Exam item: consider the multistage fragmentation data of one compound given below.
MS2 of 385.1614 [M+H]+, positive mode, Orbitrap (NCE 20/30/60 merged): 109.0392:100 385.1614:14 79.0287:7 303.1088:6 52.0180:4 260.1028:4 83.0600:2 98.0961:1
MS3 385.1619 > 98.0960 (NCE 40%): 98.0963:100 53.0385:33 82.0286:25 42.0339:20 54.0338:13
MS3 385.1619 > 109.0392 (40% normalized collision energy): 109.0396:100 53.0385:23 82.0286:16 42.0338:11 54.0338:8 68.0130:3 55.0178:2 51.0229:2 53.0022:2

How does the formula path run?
C18H21N6O4+ -(C12H9N5O4)-> C6H12N+
C18H21N6O4+ -(C13H16N4O3)-> C5H5N2O+
What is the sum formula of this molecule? C18H20N6O4
What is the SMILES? Cn1cc(C(=O)NCC2CCN(C(=O)c3ncoc3-c3ccon3)CC2)cn1
